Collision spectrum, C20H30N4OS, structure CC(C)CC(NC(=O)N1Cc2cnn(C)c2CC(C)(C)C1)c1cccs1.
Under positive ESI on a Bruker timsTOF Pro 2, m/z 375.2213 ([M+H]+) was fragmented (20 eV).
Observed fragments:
m/z	Intensität	Zuordnung
97.011	16	C5H5S+
109.076	5	C6H9N2+
153.073	12	C9H13S+
180.150	5	C10H18N3+
206.129	44	C11H16N3O+
223.156	11	C11H19N4O+
291.218	18	C16H27N4O+
375.222	100	C20H31N4OS+
CCS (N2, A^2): 196.5
